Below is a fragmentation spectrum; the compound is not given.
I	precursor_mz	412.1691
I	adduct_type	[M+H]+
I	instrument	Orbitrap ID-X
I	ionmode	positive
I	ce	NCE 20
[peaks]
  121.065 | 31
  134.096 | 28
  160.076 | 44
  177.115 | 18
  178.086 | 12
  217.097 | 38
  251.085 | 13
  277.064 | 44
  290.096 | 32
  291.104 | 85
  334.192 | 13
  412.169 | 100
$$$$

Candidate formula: C22H25N3O3S. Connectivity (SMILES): c1(SCC(=O)Nc2c(C)cc(C)cc2C)nnc(COc2c(C)cccc2C)o1. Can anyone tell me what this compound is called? 2-({5-[(2,6-dimethylphenoxy)methyl]-1,3,4-oxadiazol-2-yl}sulfanyl)-N-(2,4,6-trimethylphenyl)acetamide.
